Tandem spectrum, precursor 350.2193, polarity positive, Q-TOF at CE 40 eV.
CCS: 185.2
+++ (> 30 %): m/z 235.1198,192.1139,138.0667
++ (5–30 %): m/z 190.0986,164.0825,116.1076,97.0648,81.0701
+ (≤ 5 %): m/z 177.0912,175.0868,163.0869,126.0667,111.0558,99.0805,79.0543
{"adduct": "[M+H]+", "neutral_mass": "349.2114", "precursor_ion": "C17H28N5O3+", "fragments": "235.1198 C11H15N4O2+; 192.1139 C10H14N3O+; 164.0825 C8H10N3O+; 138.0667 C6H8N3O+; 116.1076 C6H14NO+", "formula": "C17H27N5O3", "groups": "aniline nitrogen, urea, piperidine", "smiles": "Cn1ccnc(N2CCC(NC(=O)NCCC3CCCO3)CC2)c1=O"}
